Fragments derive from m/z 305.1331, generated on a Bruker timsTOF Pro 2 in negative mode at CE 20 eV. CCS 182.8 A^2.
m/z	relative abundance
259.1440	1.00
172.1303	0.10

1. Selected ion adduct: [M-H]-
2. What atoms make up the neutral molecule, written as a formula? C16H22N2O2S
3. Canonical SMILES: Cc1ccc(SC2CCCC2)c(C(=O)NC(C)C(N)=O)c1
